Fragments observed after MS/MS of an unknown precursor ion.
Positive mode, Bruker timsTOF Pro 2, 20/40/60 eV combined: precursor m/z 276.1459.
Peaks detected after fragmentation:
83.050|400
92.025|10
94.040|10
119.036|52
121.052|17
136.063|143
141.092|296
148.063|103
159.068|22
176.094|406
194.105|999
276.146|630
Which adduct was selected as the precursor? [M+H]+. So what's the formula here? C13H17N5O2. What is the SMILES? CC1CC1C(=O)OCCCn1cnc2c(N)ncnc21.
